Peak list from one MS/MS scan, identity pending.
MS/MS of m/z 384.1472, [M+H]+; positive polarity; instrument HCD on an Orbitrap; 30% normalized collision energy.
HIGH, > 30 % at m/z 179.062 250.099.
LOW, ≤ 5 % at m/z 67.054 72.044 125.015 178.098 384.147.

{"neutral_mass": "383.1401", "precursor_ion": "C21H23ClN3O2+", "fragments": "250.099 C14H17ClNO+; 179.062 C11H12Cl+; 178.098 C9H12N3O+; 125.015 C7H6Cl+; 72.044 C3H6NO+", "diagnostic_ions": "125.015 = chlorobenzyl", "formula": "C21H22ClN3O2", "rdbe": "12", "groups": "amide; benzene ring; furan; pyrazole; aryl chloride", "smiles": "c1cc(C2(C(=O)NCCn3cc(-c4ccco4)cn3)CCCC2)ccc1Cl"}
